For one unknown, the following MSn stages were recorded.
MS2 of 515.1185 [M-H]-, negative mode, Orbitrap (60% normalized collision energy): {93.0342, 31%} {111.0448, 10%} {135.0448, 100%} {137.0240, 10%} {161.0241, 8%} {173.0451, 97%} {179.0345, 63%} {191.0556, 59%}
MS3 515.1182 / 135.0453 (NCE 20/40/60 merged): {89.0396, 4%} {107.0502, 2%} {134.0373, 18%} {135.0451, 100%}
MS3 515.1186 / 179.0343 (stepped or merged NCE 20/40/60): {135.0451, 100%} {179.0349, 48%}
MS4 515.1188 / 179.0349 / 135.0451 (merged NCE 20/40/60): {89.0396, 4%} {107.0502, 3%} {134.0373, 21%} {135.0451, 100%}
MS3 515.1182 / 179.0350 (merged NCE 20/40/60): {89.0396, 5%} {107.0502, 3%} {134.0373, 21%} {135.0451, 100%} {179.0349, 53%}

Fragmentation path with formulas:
C25H23O12-, minus C17H16O10 gives C8H7O2-
C25H23O12-, minus C16H16O8 gives C9H7O4-, minus CO2 gives C8H7O2-
Q: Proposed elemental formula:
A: C25H24O12
Q: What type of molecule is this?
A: Organic oxygen compounds > Organooxygen compounds > Alcohols and polyols
Q: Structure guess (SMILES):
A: O=C(C=Cc1ccc(O)c(O)c1)OC1CC(O)(C(=O)O)CC(O)C1OC(=O)C=Cc1ccc(O)c(O)c1
Q: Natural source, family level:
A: Asteraceae
